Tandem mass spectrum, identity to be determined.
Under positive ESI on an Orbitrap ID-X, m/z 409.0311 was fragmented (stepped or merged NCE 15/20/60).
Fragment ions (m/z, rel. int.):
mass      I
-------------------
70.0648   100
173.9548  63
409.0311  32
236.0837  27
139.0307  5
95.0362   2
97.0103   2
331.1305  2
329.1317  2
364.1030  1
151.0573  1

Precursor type [M+H]+; M(neutral) = 409.0311 - 1.0073 = 408.0238 Da.
The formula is C18H18BrClN2O2 (-0.5 ppm, RDBE 10).
What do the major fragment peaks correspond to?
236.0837 C13H15ClNO+, loss of C5H4BrNO
173.9548 C5H5BrNO+, loss of C13H14ClNO
139.0307 C8H8Cl+, loss of C10H11BrN2O2
70.0648 C4H8N+, loss of C14H11BrClNO2; pyrrolinium (proline/pyrrolidine immonium)
Substructures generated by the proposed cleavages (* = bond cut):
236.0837 *C1CCN(C(=O)CCc2cccc(Cl)c2)C1
173.9548 *Oc1ccncc1Br
139.0307 *CCc1cccc(Cl)c1
70.0648 *C1CCN(*)C1
Taken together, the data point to O=C(CCc1cccc(Cl)c1)N1CCC(Oc2ccncc2Br)C1 (C18H18BrClN2O2).
